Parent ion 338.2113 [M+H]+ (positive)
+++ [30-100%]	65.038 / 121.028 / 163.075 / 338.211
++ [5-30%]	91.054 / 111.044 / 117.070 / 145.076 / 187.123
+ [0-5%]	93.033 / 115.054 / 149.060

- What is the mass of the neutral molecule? 337.2042
- Write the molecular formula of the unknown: C22H27NO2
- Top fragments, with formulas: 163.075 C10H11O2+, 121.028 C7H5O2+, 117.070 C9H9+, 91.054 C7H7+, 65.038 C5H5+
- Give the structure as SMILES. c1cccc(CC2CCN(C(=O)c3ccc(OCCC)cc3)CC2)c1
- Instrument: Orbitrap ID-X, MSn scans merged into one pseudo-MS2
- CE: merged NCE 20/40/45/60
